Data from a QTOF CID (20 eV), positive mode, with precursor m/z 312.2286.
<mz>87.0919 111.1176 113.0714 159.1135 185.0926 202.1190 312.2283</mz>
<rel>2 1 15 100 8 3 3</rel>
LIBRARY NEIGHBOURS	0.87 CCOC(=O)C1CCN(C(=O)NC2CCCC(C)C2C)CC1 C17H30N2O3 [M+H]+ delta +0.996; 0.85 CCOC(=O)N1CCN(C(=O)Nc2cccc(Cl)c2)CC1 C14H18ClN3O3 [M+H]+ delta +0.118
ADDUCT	[M+H]+
FORMULA	C16H29N3O3
FRAGMENTS	185.0926 C8H13N2O3+, 159.1135 C7H15N2O2+, 113.0714 C5H9N2O+
SMILES	CCOC(=O)N1CCN(C(=O)NC2CCC(C)CC2C)CC1
